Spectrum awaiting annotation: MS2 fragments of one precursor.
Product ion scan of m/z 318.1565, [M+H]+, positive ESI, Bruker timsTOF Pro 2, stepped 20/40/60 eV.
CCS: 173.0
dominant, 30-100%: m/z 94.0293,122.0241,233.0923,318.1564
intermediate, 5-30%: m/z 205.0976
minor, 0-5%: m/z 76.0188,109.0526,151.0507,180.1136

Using [M+H]+, the arithmetic 318.1565 - 1.0073 gives 317.1492 Da for M.
The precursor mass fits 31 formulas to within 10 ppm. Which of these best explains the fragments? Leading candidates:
C15H19N5O3 +1.4 ppm, 100%
C10H20ClN9O +4.1 ppm, 100%
C9H20N9O2P +4.6 ppm, 100%
Candidate C15H19N5O3 preferred (+1.4 ppm, RDBE 9); candidates such as C10H20ClN9O achieve the same coverage only with more heteroatom kinds.
Going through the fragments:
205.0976 C11H13N2O2+, loss of C4H7N3O
180.1136 C9H14N3O+, loss of C6H6N2O2
122.0241 C6H4NO2+, loss of C9H16N4O
94.0293 C5H4NO+, loss of C10H16N4O2
76.0188 C5H2N+, loss of C10H18N4O3
Proposed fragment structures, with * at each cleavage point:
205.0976 *C1CCCN(C(=O)c2cncc(O)c2)C1
180.1136 *CCCC(C*)c1nc(N(C)C)no1
122.0241 *C(=O)c1cncc(O)c1
94.0293 *c1cncc(O)c1
Everything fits CN(C)c1noc(C2CCCN(C(=O)c3cncc(O)c3)C2)n1, a C15H19N5O3 molecule.
